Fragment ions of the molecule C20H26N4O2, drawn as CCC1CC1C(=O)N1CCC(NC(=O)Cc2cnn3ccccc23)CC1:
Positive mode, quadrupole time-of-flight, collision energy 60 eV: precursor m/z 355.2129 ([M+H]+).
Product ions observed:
strong (>30%): 131.061 [C8H7N2+]
medium (5-30%): 78.034 [C5H4N+] 84.081 [C5H10N+] 104.050 [C7H6N+] 133.077 [C8H9N2+]
weak (<5%): 159.056 [C9H7N2O+] 176.082 [C9H10N3O+]
